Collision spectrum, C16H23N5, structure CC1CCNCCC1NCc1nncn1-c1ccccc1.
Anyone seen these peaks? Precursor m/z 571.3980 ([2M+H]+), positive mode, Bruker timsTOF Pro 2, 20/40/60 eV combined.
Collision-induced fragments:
98.0981 37
110.0979 72
112.1135 237
141.1390 228
146.0713 77
175.0984 36
286.2033 999
Ion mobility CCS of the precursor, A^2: 242.8
